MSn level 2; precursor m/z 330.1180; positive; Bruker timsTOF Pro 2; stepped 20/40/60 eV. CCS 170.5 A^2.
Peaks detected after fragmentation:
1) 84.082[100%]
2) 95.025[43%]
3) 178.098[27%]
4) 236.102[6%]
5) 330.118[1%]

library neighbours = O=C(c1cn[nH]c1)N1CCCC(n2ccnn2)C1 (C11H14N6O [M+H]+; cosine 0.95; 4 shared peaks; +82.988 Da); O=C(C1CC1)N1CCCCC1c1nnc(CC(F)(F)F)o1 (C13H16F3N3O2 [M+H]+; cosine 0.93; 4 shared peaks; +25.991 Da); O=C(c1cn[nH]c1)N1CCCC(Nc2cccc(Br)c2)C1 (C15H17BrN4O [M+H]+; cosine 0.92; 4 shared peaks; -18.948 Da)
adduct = [M+H]+
candidate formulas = C13H14F3N5O2 (+2.3 ppm), C18H17ClFN3 (+3.7 ppm), C10H18ClF6N3 (+4.2 ppm), C11H19N7OS2 (+4.5 ppm), C10H18F3N5O2S (-7.9 ppm); 55 CHNOPSFCl formulas within 10 ppm
formula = C13H14F3N5O2
precursor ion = C13H15F3N5O2+
fragments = 236.102 C9H13F3N3O+; 84.082 C5H10N+
groups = amide, piperidine, pyrazole, trifluoromethyl
smiles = C1CCN(C(=O)c2cn[nH]c2)C(c2nnc(CC(F)(F)F)o2)C1
name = 1-(1H-pyrazole-4-carbonyl)-2-[5-(2,2,2-trifluoroethyl)-1,3,4-oxadiazol-2-yl]piperidine
